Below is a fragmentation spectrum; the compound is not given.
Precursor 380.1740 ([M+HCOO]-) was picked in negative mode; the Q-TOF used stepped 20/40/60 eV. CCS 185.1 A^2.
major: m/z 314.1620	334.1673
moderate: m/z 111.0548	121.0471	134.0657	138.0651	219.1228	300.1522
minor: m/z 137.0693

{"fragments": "334.1673 C16H21FN5O2-; 314.1620 C16H20N5O2-; 111.0548 C5H7N2O-", "neutral_losses": "CH2O2 (formic acid from the adduct) to 334.1673", "formula": "C16H22FN5O2", "rdbe": "8", "smiles": "Cc1cc(CN2CC(F)CC2CNC(=O)Cc2cnn(C)c2)on1"}
